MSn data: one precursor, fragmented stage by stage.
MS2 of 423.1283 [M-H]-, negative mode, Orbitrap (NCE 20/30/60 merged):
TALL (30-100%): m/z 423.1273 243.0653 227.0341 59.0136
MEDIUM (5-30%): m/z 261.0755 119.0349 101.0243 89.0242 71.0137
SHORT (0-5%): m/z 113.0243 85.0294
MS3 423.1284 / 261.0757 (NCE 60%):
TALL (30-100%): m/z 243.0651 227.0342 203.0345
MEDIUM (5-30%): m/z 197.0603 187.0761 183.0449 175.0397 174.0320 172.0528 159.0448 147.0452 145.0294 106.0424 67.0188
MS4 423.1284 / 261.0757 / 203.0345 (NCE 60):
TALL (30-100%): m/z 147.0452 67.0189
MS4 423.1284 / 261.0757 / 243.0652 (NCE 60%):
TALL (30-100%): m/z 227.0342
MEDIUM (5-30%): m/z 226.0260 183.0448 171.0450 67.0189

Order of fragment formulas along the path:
C20H23O10-, minus C6H10O5 gives C14H13O5-, minus C3H6O gives C11H7O4-
C20H23O10-, minus C6H10O5 gives C14H13O5-, minus H2O gives C14H11O4-
Q: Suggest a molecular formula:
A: C20H24O10
Q: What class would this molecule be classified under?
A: Phenylpropanoids and polyketides > Coumarins and derivatives > Furanocoumarins
Q: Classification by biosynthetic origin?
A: Shikimates and Phenylpropanoids > Coumarins > Furocoumarins
Q: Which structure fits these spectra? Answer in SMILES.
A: CC(C)(OC1OC(CO)C(O)C(O)C1O)C1Cc2cc3ccc(=O)oc3c(O)c2O1
Q: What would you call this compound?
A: Isorutarin
